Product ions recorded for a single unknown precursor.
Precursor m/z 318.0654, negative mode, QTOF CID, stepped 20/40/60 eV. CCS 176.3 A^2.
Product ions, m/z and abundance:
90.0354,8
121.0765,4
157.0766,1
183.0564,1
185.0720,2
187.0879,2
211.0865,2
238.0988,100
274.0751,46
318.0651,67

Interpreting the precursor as [M-H]- gives M = 318.0654 + 1.0073, i.e. 319.0727 Da.
Within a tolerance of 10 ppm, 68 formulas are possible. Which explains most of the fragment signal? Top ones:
C15H14ClN3O3 +1.0 ppm, 97%
C14H14N3O4P +1.5 ppm, 97%
C9H15ClN7O2P +4.2 ppm, 97%
Explained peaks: C15H14ClN3O3 ties C14H14N3O4P. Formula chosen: C15H14ClN3O3 (+1.0 ppm, RDBE 10).
Top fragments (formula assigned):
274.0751 C14H13ClN3O-, loss of carbon dioxide (CO2)
238.0988 C14H12N3O-, loss of CHClO2
121.0765 C7H9N2-, loss of C8H4ClNO3
90.0354 C6H4N-, loss of C9H9ClN2O3
Product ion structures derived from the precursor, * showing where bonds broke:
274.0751 *c1cc(Cl)cc(NC(=O)c2n[nH]c3c2CCCC3)c1
238.0988 *c1cc(*)cc(NC(=O)c2n[nH]c3c2CCCC3)c1
121.0765 *c1n[nH]c2c1CCCC2
The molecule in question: 3-chloro-5-(4,5,6,7-tetrahydro-1H-indazole-3-amido)benzoic acid (C15H14ClN3O3), SMILES O=C(O)c1cc(Cl)cc(NC(=O)c2n[nH]c3c2CCCC3)c1.
